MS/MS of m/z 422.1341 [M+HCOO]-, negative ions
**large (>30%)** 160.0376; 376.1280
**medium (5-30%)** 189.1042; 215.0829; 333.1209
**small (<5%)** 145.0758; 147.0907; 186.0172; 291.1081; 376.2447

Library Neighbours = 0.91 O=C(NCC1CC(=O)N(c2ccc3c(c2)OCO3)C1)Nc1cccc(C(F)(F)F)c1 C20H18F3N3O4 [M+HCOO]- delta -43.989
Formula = C19H18F3N3O2
Fragments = 376.1280 C19H17F3N3O2-, 215.0829 C12H11N2O2-, 160.0376 C7H5F3N-
Smiles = CC(=O)Nc1cccc2c1CCN(C(=O)Nc1ccc(C(F)(F)F)cc1)C2
Instrument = Bruker timsTOF Pro 2
Collision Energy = 20/40/60 eV combined
Ccs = 197.6
